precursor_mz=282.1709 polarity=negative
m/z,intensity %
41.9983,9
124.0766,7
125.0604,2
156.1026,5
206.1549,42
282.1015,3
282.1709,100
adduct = [M-H]-
neutral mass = 283.1784
formula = C15H25NO4
diagnostic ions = 41.9983 = cyanate
rdbe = 4
groups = carboxylic acid, amide, methoxy
smiles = O(C)C1(C(=O)NC2CCC(C(=O)O)CC2)CCCCC1
instrument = Orbitrap ID-X, MSn scans merged into one pseudo-MS2
collision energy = NCE 20/40/45/60 merged
